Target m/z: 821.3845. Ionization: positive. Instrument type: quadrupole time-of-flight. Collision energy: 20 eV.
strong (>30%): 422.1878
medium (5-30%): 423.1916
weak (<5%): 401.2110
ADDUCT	[2M+Na]+
FORMULA	C22H29N3O2S
